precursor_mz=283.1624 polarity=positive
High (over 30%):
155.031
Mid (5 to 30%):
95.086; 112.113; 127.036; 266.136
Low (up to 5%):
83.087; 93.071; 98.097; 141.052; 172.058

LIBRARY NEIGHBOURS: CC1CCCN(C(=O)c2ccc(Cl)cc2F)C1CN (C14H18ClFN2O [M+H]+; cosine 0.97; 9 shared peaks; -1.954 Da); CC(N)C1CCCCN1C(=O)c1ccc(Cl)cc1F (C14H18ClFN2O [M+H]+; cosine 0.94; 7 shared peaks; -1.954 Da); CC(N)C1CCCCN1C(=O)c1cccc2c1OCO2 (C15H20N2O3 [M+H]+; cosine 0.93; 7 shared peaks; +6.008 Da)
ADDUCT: [M+H]+
NEUTRAL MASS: 282.1544
FORMULA: C15H20F2N2O
FRAGMENTS: 266.136 C15H18F2NO+; 155.031 C8H5F2O+; 127.036 C7H5F2+; 112.113 C7H14N+; 95.086 C7H11+
NEUTRAL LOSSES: H3N (ammonia) to 266.136
SMILES: Cc1cc(F)c(C(=O)N2CCCC(C)C2CN)cc1F
NAME: 1-[1-(2,5-difluoro-4-methylbenzoyl)-3-methylpiperidin-2-yl]methanamine
INSTRUMENT: Bruker timsTOF Pro 2
COLLISION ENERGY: 40 eV
CCS: 166.6
